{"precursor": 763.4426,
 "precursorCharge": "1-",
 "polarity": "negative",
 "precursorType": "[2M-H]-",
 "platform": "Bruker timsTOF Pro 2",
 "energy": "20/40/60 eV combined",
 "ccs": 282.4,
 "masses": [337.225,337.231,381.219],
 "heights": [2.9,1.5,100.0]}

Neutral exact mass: 382.2256
Determine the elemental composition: C23H30N2O3
MS2 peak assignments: 381.219 C23H29N2O3-
Determine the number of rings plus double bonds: 10
Report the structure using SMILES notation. O=C(O)c1ccc(CN2CCN(C(=O)C34CC5CC(CC(C5)C3)C4)CC2)cc1
